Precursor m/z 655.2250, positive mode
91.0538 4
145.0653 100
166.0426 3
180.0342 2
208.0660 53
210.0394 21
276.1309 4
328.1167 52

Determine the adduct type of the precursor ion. [2M+H]+. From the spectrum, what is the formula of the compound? C16H16F3NO3. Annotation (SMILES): O=C(O)C1(C(F)(F)F)CCN(C(=O)c2ccc3c(c2)CCC3)C1. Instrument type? Bruker timsTOF Pro 2. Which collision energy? 60 eV. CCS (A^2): 246.1.
